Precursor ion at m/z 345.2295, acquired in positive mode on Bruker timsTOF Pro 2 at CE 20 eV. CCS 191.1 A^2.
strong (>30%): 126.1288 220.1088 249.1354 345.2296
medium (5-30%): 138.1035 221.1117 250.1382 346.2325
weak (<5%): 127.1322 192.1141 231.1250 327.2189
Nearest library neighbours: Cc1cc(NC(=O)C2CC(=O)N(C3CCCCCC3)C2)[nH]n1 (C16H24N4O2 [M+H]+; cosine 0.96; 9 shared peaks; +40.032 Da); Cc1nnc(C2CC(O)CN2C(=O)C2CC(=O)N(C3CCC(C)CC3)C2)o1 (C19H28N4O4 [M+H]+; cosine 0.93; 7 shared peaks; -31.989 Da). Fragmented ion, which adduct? [M+H]+. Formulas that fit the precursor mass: C11H30ClFN8O (+2.1 ppm), C19H28N4O2 (+2.9 ppm), C16H32ClF3N2 (+4.7 ppm), C14H26F2N8 (-7.6 ppm), C24H28N2 (-8.8 ppm); 22 CHNOPSFCl formulas within 10 ppm. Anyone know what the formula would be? C19H28N4O2. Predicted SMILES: Cc1c(C2CC2)n[nH]c1NC(=O)C1CC(=O)N(C2CCCCCC2)C1.
